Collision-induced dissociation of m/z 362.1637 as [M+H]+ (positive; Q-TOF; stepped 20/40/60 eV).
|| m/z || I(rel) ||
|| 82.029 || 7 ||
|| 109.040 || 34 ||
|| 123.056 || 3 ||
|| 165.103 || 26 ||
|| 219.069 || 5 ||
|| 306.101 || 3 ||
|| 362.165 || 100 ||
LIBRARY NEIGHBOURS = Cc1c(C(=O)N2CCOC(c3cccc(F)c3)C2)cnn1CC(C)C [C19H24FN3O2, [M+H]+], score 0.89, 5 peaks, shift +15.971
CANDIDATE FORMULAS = C19H24ClN3O2 (+2.0 ppm), C14H24ClF4N3O (+5.6 ppm), C24H24ClN (-9.1 ppm), C9H19F4N9O2 (-9.3 ppm); 67 CHNOPSFCl formulas within 10 ppm
FORMULA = C19H24ClN3O2
GROUPS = amide, benzene ring, morpholine, pyrazole, aryl chloride
SMILES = Cn1cc(C(=O)N2CCOC(c3ccccc3Cl)C2)c(C(C)(C)C)n1
